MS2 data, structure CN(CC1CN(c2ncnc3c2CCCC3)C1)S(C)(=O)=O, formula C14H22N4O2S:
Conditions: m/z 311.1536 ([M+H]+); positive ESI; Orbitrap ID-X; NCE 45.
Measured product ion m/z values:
**intense, above 30% of base peak** 162.1025,188.1181,311.1538
**moderate, 5-30%** 122.0268,134.0711,174.1025,189.1259
**faint, below 5%** 44.0494,135.0915,161.0946,163.1100,190.1337,202.1337,231.1608,233.1764
